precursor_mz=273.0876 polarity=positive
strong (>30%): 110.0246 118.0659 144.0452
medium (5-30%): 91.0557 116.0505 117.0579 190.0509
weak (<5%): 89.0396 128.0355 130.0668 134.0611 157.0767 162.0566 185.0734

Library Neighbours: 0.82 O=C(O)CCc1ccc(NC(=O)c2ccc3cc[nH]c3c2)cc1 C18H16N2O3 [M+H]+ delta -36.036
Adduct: [M+H]+
Neutral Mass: 272.0797
Formula: C14H12N2O4
Fragments: 190.0509 C10H8NO3+; 144.0452 C9H6NO+; 134.0611 C8H8NO+; 118.0659 C8H8N+; 117.0579 C8H7N+; 116.0505 C8H6N+; 110.0246 C5H4NO2+; 91.0557 C7H7+
Smiles: Cc1cc(C(=O)N2CC(C(=O)O)c3ccccc32)no1
Name: 1-(5-methyl-1,2-oxazole-3-carbonyl)-2,3-dihydro-1H-indole-3-carboxylic acid
Instrument: Bruker timsTOF Pro 2
Collision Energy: 40 eV
